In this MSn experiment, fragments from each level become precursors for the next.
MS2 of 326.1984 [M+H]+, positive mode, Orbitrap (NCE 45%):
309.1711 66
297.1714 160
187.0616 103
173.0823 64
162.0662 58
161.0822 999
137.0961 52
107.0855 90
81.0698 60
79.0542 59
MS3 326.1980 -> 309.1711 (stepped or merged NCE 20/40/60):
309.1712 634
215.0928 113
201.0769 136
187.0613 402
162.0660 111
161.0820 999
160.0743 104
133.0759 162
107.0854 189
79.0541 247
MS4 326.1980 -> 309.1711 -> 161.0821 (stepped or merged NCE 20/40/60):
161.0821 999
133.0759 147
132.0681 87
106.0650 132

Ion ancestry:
C18H24N5O+ -(H3N)-> C18H21N4O+ -(C10H12O)-> C8H9N4+
{"formula": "C18H23N5O", "smiles": "O=C(CC1CNC2CCCCC12)Nc1cncc(-c2ccn[nH]2)c1"}
